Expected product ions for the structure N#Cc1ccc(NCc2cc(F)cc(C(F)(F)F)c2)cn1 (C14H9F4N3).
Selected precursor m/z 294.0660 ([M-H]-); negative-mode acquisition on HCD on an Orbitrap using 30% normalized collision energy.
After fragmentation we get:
163.0170 | 100 (C7H3F4-); 103.0297 | 69 (C6H3N2-); 294.0654 | 46 (C14H8F4N3-); 118.0406 | 7 (C6H4N3-); 274.0590 | 6 (C14H7F3N3-); 277.0387 | 4 (C14H5F4N2-); 245.0325 | 3; 129.0328 | 3
